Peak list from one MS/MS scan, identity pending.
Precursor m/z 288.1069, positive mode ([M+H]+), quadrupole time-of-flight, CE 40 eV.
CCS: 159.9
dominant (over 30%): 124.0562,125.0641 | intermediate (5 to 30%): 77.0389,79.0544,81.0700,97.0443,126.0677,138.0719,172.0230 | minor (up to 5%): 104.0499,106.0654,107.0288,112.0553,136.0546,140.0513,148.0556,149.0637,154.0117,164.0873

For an [M+H]+ ion, the uncharged species has mass 288.1069 - 1.0073 = 287.0996 Da.
Mass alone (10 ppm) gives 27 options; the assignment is C13H18FNO3S, error +1.7 ppm, RDBE 5.
Candidate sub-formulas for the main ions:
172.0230 C7H7FNOS+, loss of C6H12O2
124.0562 C7H7FN+, loss of C6H12O3S
81.0700 C6H9+, loss of C7H10FNO3S
79.0544 C6H7+, loss of C7H12FNO3S
77.0389 C6H5+, loss of C7H14FNO3S; phenyl
Solution: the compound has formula C13H18FNO3S and SMILES Fc1ccc(NS(=O)(=O)CC2CCCCO2)c(C)c1.
